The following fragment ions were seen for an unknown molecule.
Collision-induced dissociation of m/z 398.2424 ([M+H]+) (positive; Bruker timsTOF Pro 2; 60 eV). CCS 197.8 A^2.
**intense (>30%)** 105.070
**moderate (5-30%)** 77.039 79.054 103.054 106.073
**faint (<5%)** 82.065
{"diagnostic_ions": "77.039 = phenyl", "formula": "C21H30F3N3O", "name": "3-{1-[(2-methylphenyl)methyl]piperidin-4-yl}-1-[4-(trifluoromethyl)cyclohexyl]urea", "smiles": "Cc1ccccc1CN1CCC(NC(=O)NC2CCC(C(F)(F)F)CC2)CC1"}
